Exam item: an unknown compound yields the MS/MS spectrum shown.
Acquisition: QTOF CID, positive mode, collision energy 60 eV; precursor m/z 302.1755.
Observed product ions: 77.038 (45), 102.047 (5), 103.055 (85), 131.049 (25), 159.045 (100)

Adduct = [M+H]+
Neutral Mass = 301.1678
Precursor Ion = C18H24NO3+
Fragments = 159.045 C10H7O2+; 131.049 C9H7O+; 103.055 C8H7+; 102.047 C8H6+; 77.038 C6H5+
Diagnostic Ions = 77.038 = phenyl
Formula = C18H23NO3
Rdbe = 8
Groups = amide; alcohol; benzene ring; pyrrolidine; furan
Smiles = Cc1oc2ccccc2c1C(=O)N1CCC(CO)(CCC)C1
